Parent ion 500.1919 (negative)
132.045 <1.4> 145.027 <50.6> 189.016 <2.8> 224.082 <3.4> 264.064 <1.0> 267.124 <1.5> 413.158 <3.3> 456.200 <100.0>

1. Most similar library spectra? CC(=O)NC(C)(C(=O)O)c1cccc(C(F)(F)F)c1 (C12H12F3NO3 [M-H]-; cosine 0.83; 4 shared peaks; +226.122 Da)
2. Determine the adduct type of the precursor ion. [M-H]-
3. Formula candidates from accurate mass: C16H29F2N7O9 (-0.6 ppm), C25H26F3N5O3 (+0.8 ppm), C22H27F4N5O4 (-1.5 ppm), C29H29FN3O2P (+2.1 ppm), C16H33Cl2F4N7O2 (-3.4 ppm); 140 CHNOPSFCl formulas within 5 ppm
4. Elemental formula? C25H26F3N5O3
5. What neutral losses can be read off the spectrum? CO2 (carbon dioxide) to 456.200
6. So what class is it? Benzene and substituted derivatives / Anilides
7. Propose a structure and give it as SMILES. CN(C)c1nc(Cc2ccc(NC(=O)c3ccc(C(F)(F)F)cc3)cc2)nc(N(C)C)c1CC(=O)O
8. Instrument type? Orbitrap ID-X
9. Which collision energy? stepped or merged NCE 15/20/60
